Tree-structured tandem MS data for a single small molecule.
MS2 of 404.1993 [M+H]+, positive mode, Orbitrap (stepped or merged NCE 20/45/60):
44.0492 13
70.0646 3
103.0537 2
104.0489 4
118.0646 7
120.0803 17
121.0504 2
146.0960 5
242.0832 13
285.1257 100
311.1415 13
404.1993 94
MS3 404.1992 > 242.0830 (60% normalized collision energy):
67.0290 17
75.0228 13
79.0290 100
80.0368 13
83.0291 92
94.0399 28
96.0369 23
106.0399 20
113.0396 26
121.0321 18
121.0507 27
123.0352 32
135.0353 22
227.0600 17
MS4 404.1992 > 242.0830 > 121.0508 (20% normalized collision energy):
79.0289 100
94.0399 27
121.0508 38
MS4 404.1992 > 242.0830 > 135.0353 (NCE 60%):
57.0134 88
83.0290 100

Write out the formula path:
C22H23FN7+ -(C10H14N2)-> C12H9FN5+
Formula	C22H22FN7
Smiles	Cn1ncc2c(N3CCN(c4ccccc4)CC3)nc(Nc3cccc(F)c3)nc21
